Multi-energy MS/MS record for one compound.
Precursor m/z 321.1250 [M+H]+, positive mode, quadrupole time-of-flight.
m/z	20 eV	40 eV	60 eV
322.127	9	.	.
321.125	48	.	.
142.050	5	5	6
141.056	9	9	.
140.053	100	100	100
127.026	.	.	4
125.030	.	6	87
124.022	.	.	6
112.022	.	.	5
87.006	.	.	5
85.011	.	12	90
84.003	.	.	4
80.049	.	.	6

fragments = 140.053 C7H10NS+, 125.030 C6H7NS+
formula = C14H19F3N2OS
smiles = CCc1nc(C(C)NC(=O)C2(C(F)(F)F)CCCC2)cs1
